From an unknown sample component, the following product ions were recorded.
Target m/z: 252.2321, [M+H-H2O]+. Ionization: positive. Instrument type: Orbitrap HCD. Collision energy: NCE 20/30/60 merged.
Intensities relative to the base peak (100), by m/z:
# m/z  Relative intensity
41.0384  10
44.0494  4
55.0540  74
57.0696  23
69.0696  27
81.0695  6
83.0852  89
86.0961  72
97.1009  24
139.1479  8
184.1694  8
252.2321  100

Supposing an [M+H-H2O]+ ion, M works out to 252.2321 + 17.0033 = 269.2354 Da.
Formula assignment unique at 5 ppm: C16H31NO2 (err -0.3 ppm, RDBE 2).
Product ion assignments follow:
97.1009 C7H13+, loss of C9H17NO
86.0961 C5H12N+, loss of C11H18O
83.0852 C6H11+, loss of C10H19NO
69.0696 C5H9+, loss of C11H21NO
55.0540 C4H7+, loss of C12H23NO
Fragment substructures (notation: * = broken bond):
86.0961 *NCC(*)(C)CC
55.0540 *CCCC
Which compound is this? 4-butyl-N-(2-hydroxy-2-methylbutyl)cyclohexane-1-carboxamide, C16H31NO2, SMILES N(CC(C)(O)CC)C(=O)C1CCC(CCCC)CC1.
